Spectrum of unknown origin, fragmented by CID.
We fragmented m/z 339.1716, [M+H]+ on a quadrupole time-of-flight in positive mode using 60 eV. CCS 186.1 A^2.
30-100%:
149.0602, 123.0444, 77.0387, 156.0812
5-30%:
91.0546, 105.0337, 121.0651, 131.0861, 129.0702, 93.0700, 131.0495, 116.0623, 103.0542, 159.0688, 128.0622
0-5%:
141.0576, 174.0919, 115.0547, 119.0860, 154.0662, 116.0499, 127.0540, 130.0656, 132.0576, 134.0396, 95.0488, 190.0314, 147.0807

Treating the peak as [M+H]+ leaves a neutral of 339.1716 - 1.0073 = 338.1643 Da.
Mass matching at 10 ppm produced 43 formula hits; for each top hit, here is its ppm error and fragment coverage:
C20H22N2O3 +3.8 ppm, 99%
C17H26N2O3S -6.2 ppm, 99%
C14H23N6O2P +6.8 ppm, 99%
C13H19FN8O2 +8.3 ppm, 99%
Candidate C20H22N2O3 preferred (+3.8 ppm, RDBE 11); candidates such as C17H26N2O3S achieve the same coverage only with more heteroatom kinds.
Key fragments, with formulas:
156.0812 C11H10N+, loss of C9H13NO3
149.0602 C9H9O2+, loss of C11H14N2O
123.0444 C7H7O2+, loss of C13H16N2O
91.0546 C7H7+, loss of C13H16N2O3; benzyl/tropylium
77.0387 C6H5+, loss of C14H18N2O3; phenyl
Possible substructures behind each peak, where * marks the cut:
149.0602 *Cc1ccc2c(c1)OCCO2
91.0546 *c1cccc(C)c1*
The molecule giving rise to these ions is Cc1cccc2c1CCN(C(=O)NCc1ccc3c(c1)OCCO3)C2 (C20H22N2O3).
